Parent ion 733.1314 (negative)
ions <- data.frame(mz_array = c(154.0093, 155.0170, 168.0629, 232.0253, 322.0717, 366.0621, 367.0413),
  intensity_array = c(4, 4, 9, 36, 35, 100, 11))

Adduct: [2M-H]-
Formula: C17H15F2NO4S
Smiles: Cc1ccc(S(=O)(=O)N2CCCc3c(F)cc(F)cc32)cc1C(=O)O
Instrument: Bruker timsTOF Pro 2
Collision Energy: 40 eV
Ccs: 245.6
